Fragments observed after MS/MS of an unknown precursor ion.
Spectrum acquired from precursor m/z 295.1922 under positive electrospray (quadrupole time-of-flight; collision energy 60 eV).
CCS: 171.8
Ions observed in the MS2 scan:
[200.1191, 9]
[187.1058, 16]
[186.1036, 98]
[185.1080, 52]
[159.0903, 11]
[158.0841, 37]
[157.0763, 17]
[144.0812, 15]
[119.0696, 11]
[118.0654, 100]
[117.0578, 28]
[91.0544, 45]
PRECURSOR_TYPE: [M+H]+
What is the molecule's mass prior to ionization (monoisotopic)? 294.1844
State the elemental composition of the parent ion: C18H23N4+
Note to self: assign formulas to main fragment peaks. 186.1036 C11H12N3+, 185.1080 C12H13N2+, 158.0841 C10H10N2+, 118.0654 C8H8N+, 91.0544 C7H7+
Which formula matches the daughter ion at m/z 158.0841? C10H10N2+
Which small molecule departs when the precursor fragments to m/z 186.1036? C7H11N
List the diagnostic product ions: 91.0544 = benzyl/tropylium
Neutral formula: C18H22N4
Equivalents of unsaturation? 10
Functional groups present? secondary amine, benzene ring, imidazole
Enter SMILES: CC(NCc1cccn1C)c1ccc(-n2ccnc2C)cc1
